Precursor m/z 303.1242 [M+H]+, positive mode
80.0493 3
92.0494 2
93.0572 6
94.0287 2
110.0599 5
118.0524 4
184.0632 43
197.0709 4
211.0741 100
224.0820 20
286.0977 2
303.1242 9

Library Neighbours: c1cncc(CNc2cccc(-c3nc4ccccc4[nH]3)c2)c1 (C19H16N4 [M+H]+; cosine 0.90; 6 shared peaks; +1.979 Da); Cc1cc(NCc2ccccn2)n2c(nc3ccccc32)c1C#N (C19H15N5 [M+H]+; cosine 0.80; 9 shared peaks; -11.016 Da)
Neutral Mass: 302.1168
Formula: C18H14N4O
Precursor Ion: C18H15N4O+
Fragments: 224.0820 C13H10N3O+, 211.0741 C12H9N3O+, 197.0709 C12H9N2O+, 93.0572 C6H7N+
Smiles: c1ccc(CNc2ccc(-c3nc4ncccc4o3)cc2)nc1
Instrument: Orbitrap ID-X
Collision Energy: 60% (normalized)
